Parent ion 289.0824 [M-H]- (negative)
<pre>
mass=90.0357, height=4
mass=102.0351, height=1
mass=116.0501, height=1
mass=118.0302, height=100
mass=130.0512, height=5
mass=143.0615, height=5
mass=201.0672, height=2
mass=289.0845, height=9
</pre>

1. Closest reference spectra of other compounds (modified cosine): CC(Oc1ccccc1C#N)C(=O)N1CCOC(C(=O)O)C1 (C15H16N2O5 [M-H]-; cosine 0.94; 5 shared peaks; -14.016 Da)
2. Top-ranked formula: C14H14N2O5
3. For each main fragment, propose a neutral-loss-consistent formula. 143.0615 C9H7N2-, 130.0512 C5H8NO3-, 118.0302 C7H4NO-, 90.0357 C6H4N-
4. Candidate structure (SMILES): N1(C(=O)COc2ccc(C#N)cc2)CCOC(C(=O)O)C1
5. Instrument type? Bruker timsTOF Pro 2
6. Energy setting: 20/40/60 eV combined
7. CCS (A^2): 164.1
